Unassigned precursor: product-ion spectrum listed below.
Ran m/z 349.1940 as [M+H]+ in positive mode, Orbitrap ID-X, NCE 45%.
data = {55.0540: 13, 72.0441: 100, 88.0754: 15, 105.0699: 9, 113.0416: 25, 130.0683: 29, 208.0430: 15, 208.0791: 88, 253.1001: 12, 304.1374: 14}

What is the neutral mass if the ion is [M+H]+? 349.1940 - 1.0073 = 348.1867 Da.
With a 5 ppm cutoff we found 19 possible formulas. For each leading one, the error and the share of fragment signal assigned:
C9H26F2N8O2S -0.1 ppm, 85%
C19H28N2O2S -1.2 ppm, 100%
C12H25FN8OS +3.2 ppm, 91%
m/z 208.0430 fits C10H10NO2S+ from C19H28N2O2S but has no sub-formula in C12H25FN8OS.
The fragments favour C19H28N2O2S (-1.2 ppm; RDBE 7).
Fragment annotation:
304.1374 C17H22NO2S+, loss of dimethylamine or ethylamine (C2H7N)
208.0791 C11H14NOS+, loss of C8H15NO
208.0430 C10H10NO2S+, loss of C9H19N
72.0441 C3H6NO+, loss of C16H23NOS
55.0540 C4H7+, loss of C15H22N2O2S
Cleaved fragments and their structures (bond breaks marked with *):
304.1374 *C(=O)c1cc2c(s1)CCC(C(=O)NC1CCCCCC1)C2
208.0791 *C1CCc2sc(C(=O)N(C)C)cc2C1
208.0430 *NC(=O)C1CCc2sc(C(*)=O)cc2C1
72.0441 *C(=O)N(C)C
Thus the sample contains N5-CYCLOHEPTYL-N2,N2-DIMETHYL-4,5,6,7-TETRAHYDRO-1-BENZOTHIOPHENE-2,5-DICARBOXAMIDE (C19H28N2O2S), drawn as CN(C)C(=O)c1cc2c(s1)CCC(C(=O)NC1CCCCCC1)C2.
